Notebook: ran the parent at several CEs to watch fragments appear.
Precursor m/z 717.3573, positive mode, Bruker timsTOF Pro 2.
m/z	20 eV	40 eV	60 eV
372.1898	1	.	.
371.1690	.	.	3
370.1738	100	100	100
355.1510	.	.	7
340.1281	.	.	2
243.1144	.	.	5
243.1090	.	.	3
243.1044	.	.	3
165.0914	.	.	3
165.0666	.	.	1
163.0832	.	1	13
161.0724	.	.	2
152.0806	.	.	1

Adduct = [2M+Na]+
Formula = C18H25N3O4
Smiles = CC(NC(=O)N(C)Cc1c(C)noc1C)c1cc(OC)ccc1OC
